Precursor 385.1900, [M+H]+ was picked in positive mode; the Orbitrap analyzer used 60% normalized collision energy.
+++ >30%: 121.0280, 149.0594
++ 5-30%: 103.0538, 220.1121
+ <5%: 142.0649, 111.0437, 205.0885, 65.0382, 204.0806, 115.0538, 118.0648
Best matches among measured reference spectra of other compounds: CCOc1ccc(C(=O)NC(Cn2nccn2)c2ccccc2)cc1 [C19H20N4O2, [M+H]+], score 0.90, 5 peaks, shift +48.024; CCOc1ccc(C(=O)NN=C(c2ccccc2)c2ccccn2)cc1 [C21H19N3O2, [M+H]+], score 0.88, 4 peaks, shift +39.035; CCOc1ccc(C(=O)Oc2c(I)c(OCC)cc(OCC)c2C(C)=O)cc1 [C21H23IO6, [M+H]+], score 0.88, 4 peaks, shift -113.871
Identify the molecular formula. C25H24N2O2
How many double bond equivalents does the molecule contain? 15
SMILES: CCOc1ccc(C(=O)NCC(c2ccccc2)c2c[nH]c3ccccc23)cc1
